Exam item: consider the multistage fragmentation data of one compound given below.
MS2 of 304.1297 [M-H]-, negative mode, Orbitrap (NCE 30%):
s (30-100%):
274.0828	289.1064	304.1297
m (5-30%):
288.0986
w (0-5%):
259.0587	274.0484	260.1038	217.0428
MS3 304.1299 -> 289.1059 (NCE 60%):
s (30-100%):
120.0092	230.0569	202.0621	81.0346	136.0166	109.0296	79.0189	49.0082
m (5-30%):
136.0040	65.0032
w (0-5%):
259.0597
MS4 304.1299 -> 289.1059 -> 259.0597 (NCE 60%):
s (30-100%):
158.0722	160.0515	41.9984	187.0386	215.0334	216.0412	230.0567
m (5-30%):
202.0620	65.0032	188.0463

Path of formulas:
C15H18N3O4- -(CH3)-> C14H15N3O4- -(C2H6)-> C12H9N3O4-
1. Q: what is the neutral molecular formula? C15H19N3O4
2. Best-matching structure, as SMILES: COc1cc(C(=O)Nc2cc(C)nn2C)cc(OC)c1OC
